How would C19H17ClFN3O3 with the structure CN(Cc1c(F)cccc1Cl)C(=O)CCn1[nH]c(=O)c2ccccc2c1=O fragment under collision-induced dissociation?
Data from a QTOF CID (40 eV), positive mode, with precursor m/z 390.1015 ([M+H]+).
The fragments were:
#m/z (Th)	norm. int.	ion
175.051	1.00
163.051	0.60	C8H7N2O2+
217.061	0.20	C11H9N2O3+
143.006	0.19	C7H5ClF+
228.059	0.07	C11H12ClFNO+
130.029	0.07
148.040	0.03
